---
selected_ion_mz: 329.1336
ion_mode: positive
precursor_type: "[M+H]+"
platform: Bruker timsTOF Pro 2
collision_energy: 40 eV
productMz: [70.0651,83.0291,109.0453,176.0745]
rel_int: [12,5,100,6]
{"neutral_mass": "328.1257", "formula": "C15H21FN2O3S", "precursor_ion": "C15H22FN2O3S+", "fragments": "176.0745 C7H14NO2S+, 109.0453 C7H6F+, 70.0651 C4H8N+", "rdbe": "6", "name": "N-[(4-fluorophenyl)methyl]-1-(propane-1-sulfonyl)pyrrolidine-2-carboxamide", "smiles": "CCCS(=O)(=O)N1CCCC1C(=O)NCc1ccc(F)cc1"}
